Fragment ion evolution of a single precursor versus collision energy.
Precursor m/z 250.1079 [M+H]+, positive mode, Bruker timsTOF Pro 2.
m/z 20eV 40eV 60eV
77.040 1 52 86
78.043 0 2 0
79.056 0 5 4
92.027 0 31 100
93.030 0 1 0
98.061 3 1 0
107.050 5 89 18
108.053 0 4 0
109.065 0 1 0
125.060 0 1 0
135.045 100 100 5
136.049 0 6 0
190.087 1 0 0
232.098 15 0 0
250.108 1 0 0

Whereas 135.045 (C8H7O2+) is the most intense fragment under gentle conditions, 92.027 (C6H4O+) prevails under harsh ones.
1. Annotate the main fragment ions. 232.098 C13H14NO3+, 135.045 C8H7O2+, 107.050 C7H7O+, 92.027 C6H4O+, 77.040 C6H5+
2. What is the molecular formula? C13H15NO4
3. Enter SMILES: COc1cccc(C(=O)NC2(CC(=O)O)CC2)c1
